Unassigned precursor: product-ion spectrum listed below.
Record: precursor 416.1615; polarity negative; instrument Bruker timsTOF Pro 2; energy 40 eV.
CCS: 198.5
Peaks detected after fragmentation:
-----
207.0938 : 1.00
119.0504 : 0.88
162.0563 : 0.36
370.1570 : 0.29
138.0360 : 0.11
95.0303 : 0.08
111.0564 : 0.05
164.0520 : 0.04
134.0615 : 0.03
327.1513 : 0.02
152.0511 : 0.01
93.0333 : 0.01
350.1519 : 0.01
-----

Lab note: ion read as [M+HCOO]-, so M = 416.1615 - 44.9982 = 371.1633 Da.
Taking C20H22FN3O3 from the 69 candidates at 10 ppm (-3.3 ppm error, RDBE 11).
Product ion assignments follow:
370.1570 C20H21FN3O3-, loss of formic acid from the adduct (CH2O2)
207.0938 C11H12FN2O-, loss of C10H11NO4
164.0520 C9H7FNO-, loss of C12H16N2O4
162.0563 C9H8NO2-, loss of C12H15FN2O3
138.0360 C7H5FNO-, loss of C14H18N2O4
119.0504 C8H7O-, loss of C13H16FN3O4
111.0564 C5H7N2O-, loss of C16H16FNO4
95.0303 C6H4F-, loss of C15H19N3O5
Explained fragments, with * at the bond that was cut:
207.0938 *N1CCN(C(=O)c2cccc(F)c2)CC1
162.0563 *C(=O)NC(C)c1cccc(O)c1
138.0360 *N(*)C(=O)c1cccc(F)c1
119.0504 *C(C)c1cccc(O)c1
Result: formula C20H22FN3O3, SMILES CC(NC(=O)N1CCN(C(=O)c2cccc(F)c2)CC1)c1cccc(O)c1
